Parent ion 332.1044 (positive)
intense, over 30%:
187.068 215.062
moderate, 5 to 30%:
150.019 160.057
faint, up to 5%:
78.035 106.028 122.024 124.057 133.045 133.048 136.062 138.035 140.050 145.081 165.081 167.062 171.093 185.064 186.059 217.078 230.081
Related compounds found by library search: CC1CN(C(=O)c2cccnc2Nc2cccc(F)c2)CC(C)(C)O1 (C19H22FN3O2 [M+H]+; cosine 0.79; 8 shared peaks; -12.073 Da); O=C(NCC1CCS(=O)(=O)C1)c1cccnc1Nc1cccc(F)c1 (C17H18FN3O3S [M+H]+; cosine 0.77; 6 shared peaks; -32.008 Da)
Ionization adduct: [M+H]+
What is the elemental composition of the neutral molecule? C16H14FN3O4
What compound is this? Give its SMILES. CN(CC(=O)Nc1cccc(F)c1)C(=O)c1ccc(C(=O)O)nc1
Instrument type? Bruker timsTOF Pro 2
Energy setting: 40 eV
Collision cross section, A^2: 183.9
